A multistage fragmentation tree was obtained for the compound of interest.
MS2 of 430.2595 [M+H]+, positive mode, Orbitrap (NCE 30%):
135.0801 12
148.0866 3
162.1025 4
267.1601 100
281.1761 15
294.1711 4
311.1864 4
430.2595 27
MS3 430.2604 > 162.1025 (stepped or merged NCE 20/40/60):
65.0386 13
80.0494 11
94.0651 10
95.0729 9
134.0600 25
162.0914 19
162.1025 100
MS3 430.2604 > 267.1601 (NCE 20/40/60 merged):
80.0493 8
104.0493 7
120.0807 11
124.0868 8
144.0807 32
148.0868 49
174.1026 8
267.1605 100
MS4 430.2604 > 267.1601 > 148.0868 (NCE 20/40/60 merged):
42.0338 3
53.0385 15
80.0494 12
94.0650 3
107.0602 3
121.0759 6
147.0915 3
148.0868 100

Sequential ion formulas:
C26H32N5O+ -(C17H20N2O)-> C9H12N3+
C26H32N5O+ -(C10H13NO)-> C16H19N4+ -(C8H9N)-> C8H10N3+
formula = C26H31N5O
smiles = CCOc1cccc(CN2CCc3nc(N4CCN(c5ccccc5)CC4)ncc3C2)c1
name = 1-{6-[(3-ETHOXYPHENYL)METHYL]-5H,6H,7H,8H-PYRIDO[4,3-D]PYRIMIDIN-2-YL}-4-PHENYLPIPERAZINE
